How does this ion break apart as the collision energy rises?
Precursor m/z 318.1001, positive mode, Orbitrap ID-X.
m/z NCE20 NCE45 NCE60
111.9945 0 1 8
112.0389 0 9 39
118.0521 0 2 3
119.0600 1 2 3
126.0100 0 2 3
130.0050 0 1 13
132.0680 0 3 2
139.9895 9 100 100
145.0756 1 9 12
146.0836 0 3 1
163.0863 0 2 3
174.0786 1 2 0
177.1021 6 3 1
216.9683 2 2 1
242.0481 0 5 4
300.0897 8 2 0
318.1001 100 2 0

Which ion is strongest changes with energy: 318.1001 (C16H17ClN3O2+) at the low end, 139.9895 (C6H3ClNO+) at the high end.
What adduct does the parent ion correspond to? [M+H]+
Main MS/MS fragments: 145.0756 C9H9N2+; 139.9895 C6H3ClNO+
Determine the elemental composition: C16H16ClN3O2
What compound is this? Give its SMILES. O=C(Nc1ccccc1N1CCOCC1)c1cccnc1Cl
